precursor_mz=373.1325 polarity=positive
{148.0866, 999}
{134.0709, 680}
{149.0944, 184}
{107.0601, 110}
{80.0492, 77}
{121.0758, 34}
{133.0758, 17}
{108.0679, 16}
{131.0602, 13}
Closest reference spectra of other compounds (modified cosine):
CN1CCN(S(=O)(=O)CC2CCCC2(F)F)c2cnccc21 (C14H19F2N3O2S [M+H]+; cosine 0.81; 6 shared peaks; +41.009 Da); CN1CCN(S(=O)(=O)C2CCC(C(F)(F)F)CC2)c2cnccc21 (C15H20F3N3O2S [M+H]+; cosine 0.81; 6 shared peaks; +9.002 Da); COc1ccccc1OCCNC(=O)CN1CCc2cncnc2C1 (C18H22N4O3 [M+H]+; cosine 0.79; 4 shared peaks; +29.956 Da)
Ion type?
[M+H]+
Calculate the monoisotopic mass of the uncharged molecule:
372.1256
Top-ranked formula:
C18H20N4O3S
Rings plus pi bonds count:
11
Functional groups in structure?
lactam, sulfonamide, benzene ring, pyrimidine
Canonical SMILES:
C1CC1c1nc(C)ncc1NS(=O)(=O)c1ccc2c(c1)CCCC(=O)N2
Instrument:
Orbitrap ID-X
Which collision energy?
60% (normalized)
